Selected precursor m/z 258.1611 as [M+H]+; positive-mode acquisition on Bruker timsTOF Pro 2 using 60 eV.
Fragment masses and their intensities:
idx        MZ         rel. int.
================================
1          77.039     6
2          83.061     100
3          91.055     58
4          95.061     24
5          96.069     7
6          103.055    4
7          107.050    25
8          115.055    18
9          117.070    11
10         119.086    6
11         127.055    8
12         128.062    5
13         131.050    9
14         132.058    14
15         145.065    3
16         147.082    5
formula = C15H19N3O
groups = secondary amine, benzene ring, imidazole
smiles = Cn1cncc1CNCC1CCOc2ccccc21
